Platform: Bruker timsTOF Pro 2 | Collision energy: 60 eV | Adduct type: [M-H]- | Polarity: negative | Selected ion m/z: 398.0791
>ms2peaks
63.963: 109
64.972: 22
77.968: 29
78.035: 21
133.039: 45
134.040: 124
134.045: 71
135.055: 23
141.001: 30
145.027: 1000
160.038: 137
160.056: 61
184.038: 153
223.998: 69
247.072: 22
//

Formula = C17H16F3N3O3S
Groups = amide, sulfonamide, benzene ring, pyridine, pyrrolidine, trifluoromethyl
Name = N-[1-(pyridine-2-carbonyl)pyrrolidin-3-yl]-2-(trifluoromethyl)benzene-1-sulfonamide
Smiles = O=C(c1ccccn1)N1CCC(NS(=O)(=O)c2ccccc2C(F)(F)F)C1
